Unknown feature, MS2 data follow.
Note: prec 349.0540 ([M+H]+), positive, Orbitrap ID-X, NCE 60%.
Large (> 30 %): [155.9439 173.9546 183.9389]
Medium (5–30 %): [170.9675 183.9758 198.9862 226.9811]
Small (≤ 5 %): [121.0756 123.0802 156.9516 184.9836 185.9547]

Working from [M+H]+: M = 349.0540 - 1.0073 = 348.0467 Da.
Elemental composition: C16H17BrN2O2, -1.8 ppm, RDBE 9.
Fragment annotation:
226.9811 C8H8BrN2O+, loss of C8H10O
198.9862 C7H8BrN2+, loss of C9H10O2
183.9389 C6H3BrNO+, loss of C10H15NO
156.9516 C5H4BrN+, loss of C11H14NO2
155.9439 C5H3BrN+, loss of C11H15NO2
The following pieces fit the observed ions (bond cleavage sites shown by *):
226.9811 *CCNC(=O)c1cncc(Br)c1
183.9389 *C(=O)c1cncc(Br)c1
156.9516 *c1cncc(Br)c1
155.9439 *c1cncc(Br)c1
Assigned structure O(CCNC(=O)c1cncc(Br)c1)c1ccc(C)c(C)c1; molecular formula C16H17BrN2O2.
